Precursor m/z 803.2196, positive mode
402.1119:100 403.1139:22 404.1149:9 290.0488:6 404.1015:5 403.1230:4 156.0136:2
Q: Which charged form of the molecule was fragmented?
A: [2M+H]+
Q: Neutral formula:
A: C19H19N3O5S
Q: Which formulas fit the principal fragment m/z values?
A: 402.1119 C19H20N3O5S+, 290.0488 C14H12NO4S+
Q: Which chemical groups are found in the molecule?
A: amide; sulfonamide; benzene ring
Q: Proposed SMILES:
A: N(C(=O)COc1ccccc1)c1ccc(S(=O)(=O)Nc2onc(C)c2C)cc1
Q: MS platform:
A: Bruker timsTOF Pro 2
Q: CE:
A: 40 eV
Q: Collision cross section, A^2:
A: 270.4
